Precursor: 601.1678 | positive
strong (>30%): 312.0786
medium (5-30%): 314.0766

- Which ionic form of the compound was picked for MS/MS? [2M+Na]+
- Based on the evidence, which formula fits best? C14H15N3O2S
- MS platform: Bruker timsTOF Pro 2
- Collision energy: stepped 20/40/60 eV
- Collision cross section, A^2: 230.8
